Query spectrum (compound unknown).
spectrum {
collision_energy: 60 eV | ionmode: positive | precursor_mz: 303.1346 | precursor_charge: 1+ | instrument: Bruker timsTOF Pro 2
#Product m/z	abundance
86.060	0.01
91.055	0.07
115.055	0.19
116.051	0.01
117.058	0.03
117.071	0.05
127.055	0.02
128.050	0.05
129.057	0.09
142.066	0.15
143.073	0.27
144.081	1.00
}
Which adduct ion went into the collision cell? [M+H]+
Exact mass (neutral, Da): 302.1267
What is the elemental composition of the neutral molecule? C16H18N2O4
Annotated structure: Cc1cccc2c(CC(=O)N3CCOC(C(=O)O)C3)c[nH]c12
